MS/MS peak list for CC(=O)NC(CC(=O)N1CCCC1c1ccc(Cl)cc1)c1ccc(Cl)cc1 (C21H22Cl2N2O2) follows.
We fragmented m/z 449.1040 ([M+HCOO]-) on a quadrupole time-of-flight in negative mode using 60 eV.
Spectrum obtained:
strong (>30%): 110.060 [C6H8NO-] 194.037 [C10H9ClNO-]
medium (5-30%): 111.001 [C6H4Cl-] 165.012 [C9H6ClO-] 206.038 [C11H9ClNO-] 222.069 [C12H13ClNO-] 232.050
weak (<5%): 125.017 [C7H6Cl-] 150.994 [C8H4ClO-] 170.061 [C11H8NO-] 176.025 [C10H7ClN-]
